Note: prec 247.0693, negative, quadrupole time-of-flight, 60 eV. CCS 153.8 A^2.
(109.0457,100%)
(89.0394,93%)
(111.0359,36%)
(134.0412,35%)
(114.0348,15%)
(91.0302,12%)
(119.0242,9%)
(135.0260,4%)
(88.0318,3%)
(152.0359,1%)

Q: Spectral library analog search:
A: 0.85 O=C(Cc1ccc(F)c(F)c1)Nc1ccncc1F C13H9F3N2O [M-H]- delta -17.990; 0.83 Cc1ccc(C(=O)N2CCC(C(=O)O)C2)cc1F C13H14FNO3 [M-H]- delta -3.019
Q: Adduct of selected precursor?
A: [M-H]-
Q: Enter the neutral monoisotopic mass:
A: 248.0761
Q: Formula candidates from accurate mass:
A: C13H10F2N2O (+1.8 ppm), C10H11F3N2O2 (-2.8 ppm), C5H14F2N4O3S (+4.5 ppm), C12H15ClF2O (-5.5 ppm), C7H13ClN6O2 (-9.2 ppm); 19 CHNOPSFCl formulas within 10 ppm
Q: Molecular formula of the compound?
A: C13H10F2N2O
Q: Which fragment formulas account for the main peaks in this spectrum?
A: 111.0359 C5H4FN2-; 109.0457 C7H6F-; 89.0394 C7H5-
Q: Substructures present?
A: amide, benzene ring, pyridine, aryl fluoride
Q: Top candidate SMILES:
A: O=C(Cc1cccc(F)c1)Nc1ccncc1F
